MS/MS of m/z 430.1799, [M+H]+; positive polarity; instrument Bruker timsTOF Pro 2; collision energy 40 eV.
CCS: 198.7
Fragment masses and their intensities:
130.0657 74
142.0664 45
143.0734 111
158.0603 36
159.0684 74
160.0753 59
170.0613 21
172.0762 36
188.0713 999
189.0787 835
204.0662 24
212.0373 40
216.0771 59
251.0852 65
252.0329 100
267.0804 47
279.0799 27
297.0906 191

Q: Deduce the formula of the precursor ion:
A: C22H28N3O4S+
Q: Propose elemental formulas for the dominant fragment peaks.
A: 297.0906 C13H17N2O4S+, 252.0329 C11H10NO4S+, 189.0787 C11H11NO2+, 188.0713 C11H10NO2+, 143.0734 C10H9N+
Q: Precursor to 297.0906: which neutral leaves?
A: C9H11N
Q: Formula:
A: C22H27N3O4S
Q: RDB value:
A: 11
Q: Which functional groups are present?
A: amide; aniline nitrogen; sulfonamide; benzene ring; morpholine
Q: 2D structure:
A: CN(C)S(=O)(=O)c1ccc(N2CCOCC2)c(C(=O)N2CCCc3ccccc32)c1
